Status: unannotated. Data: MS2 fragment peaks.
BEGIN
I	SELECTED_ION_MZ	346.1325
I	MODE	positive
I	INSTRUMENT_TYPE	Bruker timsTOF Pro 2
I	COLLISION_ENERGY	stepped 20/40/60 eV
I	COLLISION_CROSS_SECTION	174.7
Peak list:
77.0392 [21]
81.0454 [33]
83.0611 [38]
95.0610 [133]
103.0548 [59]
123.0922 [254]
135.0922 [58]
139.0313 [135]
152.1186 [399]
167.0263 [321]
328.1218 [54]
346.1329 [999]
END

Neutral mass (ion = [M+H]+): 346.1325 - 1.0073 = 345.1252 Da.
Accurate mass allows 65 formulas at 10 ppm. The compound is C18H20ClN3O2 (+2.4 ppm, 10 rings plus double bonds).
The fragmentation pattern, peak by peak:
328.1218 C18H19ClN3O+, loss of water (H2O)
167.0263 C9H8ClO+, loss of C9H13N3O
152.1186 C8H14N3+, loss of C10H7ClO2
139.0313 C8H8Cl+, loss of C10H13N3O2
135.0922 C8H11N2+, loss of C10H10ClNO2
123.0922 C7H11N2+, loss of C11H10ClNO2
103.0548 C8H7+, loss of C10H14ClN3O2
95.0610 C5H7N2+, loss of C13H14ClNO2
83.0611 C4H7N2+, loss of C14H14ClNO2
Annotation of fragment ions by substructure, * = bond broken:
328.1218 *CCc1cc(Cl)cc(CC(=O)N2CCCC(c3ncc[nH]3)C2)c1*
167.0263 *Cc1cc(Cl)cc2c1OCC2
152.1186 *N1CCCC(c2ncc[nH]2)C1
135.0922 *CCCC(C*)c1ncc[nH]1
Best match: O=C(Cc1cc(Cl)cc2c1OCC2)N1CCCC(c2ncc[nH]2)C1 [C18H20ClN3O2]
